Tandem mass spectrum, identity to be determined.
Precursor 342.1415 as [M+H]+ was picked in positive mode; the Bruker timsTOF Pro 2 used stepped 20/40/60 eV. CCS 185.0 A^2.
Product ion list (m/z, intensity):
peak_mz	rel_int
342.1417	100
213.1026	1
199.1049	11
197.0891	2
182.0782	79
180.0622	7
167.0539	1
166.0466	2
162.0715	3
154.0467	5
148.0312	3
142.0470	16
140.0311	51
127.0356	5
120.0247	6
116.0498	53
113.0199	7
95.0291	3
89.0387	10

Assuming [M+H]+, what neutral mass results? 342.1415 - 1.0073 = 341.1342 Da.
Candidate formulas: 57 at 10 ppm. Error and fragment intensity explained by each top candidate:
C19H17F2N3O +0.7 ppm, 100%
C16H18F3N3O2 -2.6 ppm, 100%
C12H14F3N9 +5.3 ppm, 100%
While C19H17F2N3O and C12H14F3N9 explain an equal share of the peaks, the assignment goes to C19H17F2N3O (+0.7 ppm, RDBE 12).
Top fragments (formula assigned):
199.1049 C10H13F2N2+, loss of C9H5NO
182.0782 C10H10F2N+, loss of C9H8N2O
180.0622 C10H8F2N+, loss of C9H10N2O
142.0470 C7H6F2N+, loss of C12H12N2O
140.0311 C7H4F2N+, loss of C12H14N2O
116.0498 C8H6N+, loss of C11H12F2N2O
89.0387 C7H5+, loss of C12H13F2N3O
Here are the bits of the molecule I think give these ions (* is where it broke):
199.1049 *NC1CCN(c2ccc(F)cc2F)C1
182.0782 *C1CCN(c2ccc(F)cc2F)C1
180.0622 *C1CCN(c2ccc(F)cc2F)C1
116.0498 *Cc1ccc(C#N)cc1
These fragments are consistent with 2-(4-cyanophenyl)-N-[1-(2,4-difluorophenyl)pyrrolidin-3-yl]acetamide, C19H17F2N3O (N(C(=O)Cc1ccc(C#N)cc1)C1CCN(c2ccc(F)cc2F)C1).
